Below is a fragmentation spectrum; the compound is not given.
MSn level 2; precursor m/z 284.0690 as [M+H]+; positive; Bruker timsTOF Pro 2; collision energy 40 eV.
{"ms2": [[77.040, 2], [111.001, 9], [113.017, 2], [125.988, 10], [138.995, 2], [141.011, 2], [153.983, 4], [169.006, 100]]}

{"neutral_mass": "283.0611", "precursor_ion": "C13H15ClNO4+", "fragments": "169.006 C8H6ClO2+, 125.988 C6H3ClO+, 111.001 C6H4Cl+", "diagnostic_ions": "77.040 = phenyl", "formula": "C13H14ClNO4", "rdbe": "7", "groups": "carboxylic acid; amide; methoxy; benzene ring; aryl chloride", "smiles": "COc1cc(Cl)ccc1C(=O)NC1CC(C(=O)O)C1"}
